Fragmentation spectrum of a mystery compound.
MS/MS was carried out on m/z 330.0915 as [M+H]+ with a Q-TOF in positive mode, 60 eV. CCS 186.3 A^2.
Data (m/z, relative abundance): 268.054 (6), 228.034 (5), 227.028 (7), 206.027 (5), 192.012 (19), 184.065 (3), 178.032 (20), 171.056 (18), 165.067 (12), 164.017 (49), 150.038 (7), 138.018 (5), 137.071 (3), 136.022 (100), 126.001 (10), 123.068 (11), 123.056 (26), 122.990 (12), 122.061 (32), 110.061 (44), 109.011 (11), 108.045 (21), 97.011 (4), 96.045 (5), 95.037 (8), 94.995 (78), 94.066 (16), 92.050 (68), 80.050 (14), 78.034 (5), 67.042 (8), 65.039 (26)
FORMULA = C16H15N3O3S
SMILES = COc1ccncc1CNC(=O)c1coc(-c2csc(C)n2)c1
